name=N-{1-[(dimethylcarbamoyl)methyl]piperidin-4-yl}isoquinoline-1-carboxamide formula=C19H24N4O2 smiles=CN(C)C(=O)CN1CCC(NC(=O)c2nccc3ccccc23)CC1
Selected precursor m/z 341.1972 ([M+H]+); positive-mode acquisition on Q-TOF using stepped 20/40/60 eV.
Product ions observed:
{"Mz": [96.082, 128.050, 155.061, 156.047, 169.134, 197.108, 225.103, 268.145, 341.198],
 "RelativeIntensity": [0.10, 0.68, 0.06, 0.13, 0.06, 0.06, 0.61, 0.46, 1.00],
 "ion": ["C6H10N+", "C9H6N+", "C10H7N2+", "", "C9H17N2O+", "C13H13N2+", "C14H13N2O+", "C16H18N3O+", "C19H25N4O2+"]}
CCS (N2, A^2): 187.0
